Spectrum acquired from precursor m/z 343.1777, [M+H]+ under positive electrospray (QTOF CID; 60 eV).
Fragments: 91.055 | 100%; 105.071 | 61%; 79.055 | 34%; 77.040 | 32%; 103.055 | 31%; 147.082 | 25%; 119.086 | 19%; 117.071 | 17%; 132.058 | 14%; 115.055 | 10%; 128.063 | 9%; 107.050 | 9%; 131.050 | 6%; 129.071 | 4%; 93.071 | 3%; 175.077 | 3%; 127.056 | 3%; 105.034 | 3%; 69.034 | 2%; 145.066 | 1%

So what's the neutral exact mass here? 342.1692. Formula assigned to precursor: C18H23N4O3+. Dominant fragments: 105.071 C8H9+; 103.055 C8H7+; 91.055 C7H7+; 79.055 C6H7+; 77.040 C6H5+. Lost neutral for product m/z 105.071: C10H14N4O3. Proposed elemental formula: C18H22N4O3. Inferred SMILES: Cn1cnnc1C1CN(C(=O)c2cc(C3CC3)oc2C2CC2)CCO1.
